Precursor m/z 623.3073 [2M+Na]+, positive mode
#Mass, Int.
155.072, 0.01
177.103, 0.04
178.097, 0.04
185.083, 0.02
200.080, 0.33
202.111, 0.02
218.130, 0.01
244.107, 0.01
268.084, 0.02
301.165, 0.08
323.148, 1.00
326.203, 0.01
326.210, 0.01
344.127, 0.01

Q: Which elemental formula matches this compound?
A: C16H20N4O2
Q: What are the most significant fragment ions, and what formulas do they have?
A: 323.148 C16H20N4NaO2+, 200.080 C9H11N3NaO+, 178.097 C9H12N3O+
Q: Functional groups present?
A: lactam; nitrile
Q: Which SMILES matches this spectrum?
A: C=CCN1CCC(n2nc(CC)c(CC)c(C#N)c2=O)C1=O
Q: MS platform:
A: Bruker timsTOF Pro 2
Q: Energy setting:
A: 60 eV
Q: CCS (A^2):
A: 243.2
